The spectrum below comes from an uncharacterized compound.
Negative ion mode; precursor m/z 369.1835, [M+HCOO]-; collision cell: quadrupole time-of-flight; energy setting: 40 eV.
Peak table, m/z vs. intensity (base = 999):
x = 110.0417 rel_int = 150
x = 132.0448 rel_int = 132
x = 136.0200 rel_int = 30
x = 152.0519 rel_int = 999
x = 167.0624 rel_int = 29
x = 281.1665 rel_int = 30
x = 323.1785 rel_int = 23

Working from [M+HCOO]-: M = 369.1835 - 44.9982 = 324.1853 Da.
26 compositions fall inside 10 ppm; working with C17H25FN2O3 (+1.2 ppm; RDBE 6).
Key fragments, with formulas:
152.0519 C8H7FNO-, loss of C10H19NO4
132.0448 C8H6NO-, loss of C10H20FNO4
110.0417 C6H5FN-, loss of C12H21NO5
Q: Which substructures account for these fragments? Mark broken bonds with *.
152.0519 *c1cc(NC(C)=O)ccc1F
132.0448 *c1ccc(NC(C)=O)cc1*
110.0417 *Nc1ccc(F)c(*)c1
Correct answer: CC(=O)Nc1ccc(F)c(C(=O)NCC(C)(O)CCC(C)C)c1 with formula C17H25FN2O3
